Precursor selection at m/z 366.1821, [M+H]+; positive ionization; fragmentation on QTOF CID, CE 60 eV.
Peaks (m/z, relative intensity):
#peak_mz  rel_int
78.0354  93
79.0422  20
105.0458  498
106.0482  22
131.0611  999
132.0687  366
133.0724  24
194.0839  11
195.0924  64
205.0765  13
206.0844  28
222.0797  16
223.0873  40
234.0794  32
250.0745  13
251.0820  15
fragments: 223.0873 C14H11N2O+, 195.0924 C13H11N2+, 132.0687 C8H8N2+, 131.0611 C8H7N2+, 78.0354 C5H4N+
formula: C21H23N3O3
rdbe: 12
smiles: CN(CC1CCOC1)C(=O)c1cccc(OCc2cn3ccccc3n2)c1
